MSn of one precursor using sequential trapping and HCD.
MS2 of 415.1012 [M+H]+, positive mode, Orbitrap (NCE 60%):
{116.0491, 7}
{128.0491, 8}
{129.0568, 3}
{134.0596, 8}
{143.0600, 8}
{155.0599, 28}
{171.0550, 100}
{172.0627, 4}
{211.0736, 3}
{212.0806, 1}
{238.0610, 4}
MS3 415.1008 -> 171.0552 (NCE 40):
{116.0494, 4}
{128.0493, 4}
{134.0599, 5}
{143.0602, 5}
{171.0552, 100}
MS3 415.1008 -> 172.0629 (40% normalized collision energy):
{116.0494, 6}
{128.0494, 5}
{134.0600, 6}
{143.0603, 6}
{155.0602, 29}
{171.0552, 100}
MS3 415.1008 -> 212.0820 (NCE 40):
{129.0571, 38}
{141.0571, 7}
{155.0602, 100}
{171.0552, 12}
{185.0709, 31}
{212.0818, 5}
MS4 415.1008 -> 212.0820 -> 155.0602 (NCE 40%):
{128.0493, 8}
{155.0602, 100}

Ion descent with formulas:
C20H14F3N4O3+ -(C8H4F3NO2)-> C12H10N3O+ -(C2H3NO)-> C10H7N2+
formula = C20H13F3N4O3
smiles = O=C(Cc1nnc(-c2ccc3ncccc3c2)o1)Nc1ccc(OC(F)(F)F)cc1
